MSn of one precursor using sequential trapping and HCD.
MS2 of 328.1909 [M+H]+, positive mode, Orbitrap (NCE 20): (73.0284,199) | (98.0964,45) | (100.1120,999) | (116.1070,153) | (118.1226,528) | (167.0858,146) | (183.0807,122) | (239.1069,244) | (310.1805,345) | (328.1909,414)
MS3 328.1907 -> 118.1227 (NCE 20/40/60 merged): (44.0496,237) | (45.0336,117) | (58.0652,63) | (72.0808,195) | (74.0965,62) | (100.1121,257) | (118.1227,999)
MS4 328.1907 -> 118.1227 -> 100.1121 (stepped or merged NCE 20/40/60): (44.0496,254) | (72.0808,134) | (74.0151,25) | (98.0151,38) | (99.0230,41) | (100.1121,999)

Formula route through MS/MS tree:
C20H26NO3+ -(C14H10O2)-> C6H16NO+ -(H2O)-> C6H14N+
1. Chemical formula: C20H25NO3
2. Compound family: Benzene and substituted derivatives / Diphenylmethanes
3. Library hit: Benactyzine
4. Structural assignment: CCN(CC)CCOC(=O)C(O)(c1ccccc1)c1ccccc1
